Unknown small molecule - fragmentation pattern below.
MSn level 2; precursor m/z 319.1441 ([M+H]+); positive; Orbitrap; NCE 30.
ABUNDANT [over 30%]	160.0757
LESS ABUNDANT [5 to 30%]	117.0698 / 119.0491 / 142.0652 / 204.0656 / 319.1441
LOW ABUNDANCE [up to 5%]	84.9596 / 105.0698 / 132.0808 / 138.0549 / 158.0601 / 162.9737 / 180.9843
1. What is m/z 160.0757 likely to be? C10H10NO+
2. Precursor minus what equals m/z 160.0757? C10H9NO
3. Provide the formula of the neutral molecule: C20H18N2O2
4. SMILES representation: Cc1ccc(-c2cc(C(=O)N3CCc4ccccc4C3)no2)cc1
